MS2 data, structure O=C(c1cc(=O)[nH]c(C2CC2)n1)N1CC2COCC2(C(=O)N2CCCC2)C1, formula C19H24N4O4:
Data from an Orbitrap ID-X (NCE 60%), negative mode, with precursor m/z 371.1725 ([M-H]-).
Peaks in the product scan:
<pre>
41.9981 [83]
66.0344 [100]
134.0480 [20]
135.0559 [48]
190.0617 [19]
216.0773 [20]
371.1719 [29]
</pre>
